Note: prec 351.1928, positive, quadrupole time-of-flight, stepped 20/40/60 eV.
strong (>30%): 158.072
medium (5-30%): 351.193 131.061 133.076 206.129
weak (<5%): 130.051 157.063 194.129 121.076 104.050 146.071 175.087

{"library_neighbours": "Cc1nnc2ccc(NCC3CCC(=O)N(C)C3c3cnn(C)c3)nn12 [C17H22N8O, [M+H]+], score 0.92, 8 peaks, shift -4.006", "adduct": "[M+H]+", "neutral_mass": "350.1855", "candidate_formulas": "C19H22N6O (0.0 ppm), C15H27F5O3 (-7.2 ppm), C19H27FN2OS (+7.7 ppm); 43 CHNOPSFCl formulas within 10 ppm", "formula": "C19H22N6O", "fragments": "206.129 C11H16N3O+, 194.129 C10H16N3O+, 158.072 C9H8N3+, 133.076 C8H9N2+, 131.061 C8H7N2+, 130.051 C8H6N2+", "smiles": "CN1C(=O)CCC(CNc2ccnc3ccncc23)C1c1cnn(C)c1", "name": "(5R,6S)-1-methyl-6-(1-methyl-1H-pyrazol-4-yl)-5-{[(1,6-naphthyridin-4-yl)amino]methyl}piperidin-2-one"}
